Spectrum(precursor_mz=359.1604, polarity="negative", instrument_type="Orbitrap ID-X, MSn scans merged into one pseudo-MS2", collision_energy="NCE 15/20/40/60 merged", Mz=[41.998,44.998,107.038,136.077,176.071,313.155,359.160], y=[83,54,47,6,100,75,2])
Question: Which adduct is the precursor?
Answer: [M+HCOO]-
Question: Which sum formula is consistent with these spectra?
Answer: C18H22N2O3
Question: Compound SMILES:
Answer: CCOc1ccc(NC(=O)NCC(C)(O)c2ccccc2)cc1
